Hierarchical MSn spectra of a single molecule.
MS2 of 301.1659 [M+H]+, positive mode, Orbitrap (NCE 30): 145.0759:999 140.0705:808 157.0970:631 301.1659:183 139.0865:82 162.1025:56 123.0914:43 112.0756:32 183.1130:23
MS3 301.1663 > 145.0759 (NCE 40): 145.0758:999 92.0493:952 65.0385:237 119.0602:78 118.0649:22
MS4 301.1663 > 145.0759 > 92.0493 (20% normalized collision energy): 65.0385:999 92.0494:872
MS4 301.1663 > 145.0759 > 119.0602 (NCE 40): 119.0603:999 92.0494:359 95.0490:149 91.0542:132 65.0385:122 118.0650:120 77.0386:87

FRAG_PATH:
C16H21N4O2+ -(C7H12N2O2)-> C9H9N2+ -(C3H3N)-> C6H6N+
C16H21N4O2+ -(C7H12N2O2)-> C9H9N2+ -(C2H2)-> C7H7N2+
Best-fit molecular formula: C16H20N4O2. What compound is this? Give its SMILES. CC(NC(=O)C1CCN(C)C(=O)C1)c1nc2ccccc2[nH]1.
